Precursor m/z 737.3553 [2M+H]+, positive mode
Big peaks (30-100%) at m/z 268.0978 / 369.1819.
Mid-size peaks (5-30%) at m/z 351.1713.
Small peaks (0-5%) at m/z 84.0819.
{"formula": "C21H24N2O4", "diagnostic_ions": "84.0819 = tetrahydropyridinium (piperidine type)", "groups": "amide, alcohol, benzene ring, piperidine", "smiles": "c1ccc(NC(=O)COc2cccc(C)c2)cc1C(=O)N1CCCC(O)C1", "instrument": "Bruker timsTOF Pro 2", "collision_energy": "20/40/60 eV combined", "ccs": "263.7"}
